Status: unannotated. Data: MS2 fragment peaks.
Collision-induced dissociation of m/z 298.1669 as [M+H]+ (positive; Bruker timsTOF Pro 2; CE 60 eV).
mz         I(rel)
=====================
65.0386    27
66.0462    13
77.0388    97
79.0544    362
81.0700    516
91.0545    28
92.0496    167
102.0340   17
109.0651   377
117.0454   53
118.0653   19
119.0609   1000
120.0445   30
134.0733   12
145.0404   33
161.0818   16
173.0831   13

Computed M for [M+H]+: 298.1669 - 1.0073 = 297.1596
The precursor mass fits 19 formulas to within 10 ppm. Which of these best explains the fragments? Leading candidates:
C13H20FN5O2 -1.6 ppm, 100%
C16H19N5O +2.2 ppm, 100%
C14H24N3O2P -3.3 ppm, 99%
C13H23N5OS -9.1 ppm, 98%
Result: C16H19N5O (+2.2 ppm, RDBE 10). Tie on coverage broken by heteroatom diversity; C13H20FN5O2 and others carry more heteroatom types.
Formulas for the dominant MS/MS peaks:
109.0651 C7H9O+, loss of C9H11N5
92.0496 C6H6N+, loss of C10H14N4O
81.0700 C6H9+, loss of C10H11N5O
79.0544 C6H7+, loss of C10H13N5O
77.0388 C6H5+, loss of C10H15N5O; phenyl
Each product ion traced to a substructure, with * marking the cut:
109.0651 *C(=O)C1C2CCCC21
92.0496 *Nc1ccc(*)cc1
81.0700 *C1C2CCCC12
79.0544 *C1C2CCCC12
Everything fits NCc1nc(-c2ccc(NC(=O)C3C4CCCC43)cc2)n[nH]1, a C16H19N5O molecule.
